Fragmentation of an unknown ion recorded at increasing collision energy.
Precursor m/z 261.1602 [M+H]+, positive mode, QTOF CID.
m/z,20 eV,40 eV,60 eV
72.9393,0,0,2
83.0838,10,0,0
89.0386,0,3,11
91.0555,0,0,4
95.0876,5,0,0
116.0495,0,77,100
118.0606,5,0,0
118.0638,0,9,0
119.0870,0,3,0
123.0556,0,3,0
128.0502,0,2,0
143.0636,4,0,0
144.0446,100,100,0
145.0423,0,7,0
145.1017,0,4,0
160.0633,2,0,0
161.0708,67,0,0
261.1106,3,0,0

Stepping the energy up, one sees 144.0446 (C9H6NO+) lose its lead to 116.0495 (C8H6N+).
- What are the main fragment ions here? 161.0708 C9H9N2O+, 144.0446 C9H6NO+, 116.0495 C8H6N+, 83.0838 C6H11+
- Which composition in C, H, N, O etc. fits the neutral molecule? C15H20N2O2
- Output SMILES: C(=O)(NC(C)(CC)CCO)c1cccc2cc[nH]c12
